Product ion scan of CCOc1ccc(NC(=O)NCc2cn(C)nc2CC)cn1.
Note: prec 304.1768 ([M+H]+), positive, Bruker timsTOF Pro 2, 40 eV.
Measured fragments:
{"peakList": [[93.045, 3], [111.056, 8], [111.092, 3], [119.025, 19], [123.092, 26], [137.035, 100], [165.067, 7], [166.098, 8]]}
Collision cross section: 179.9
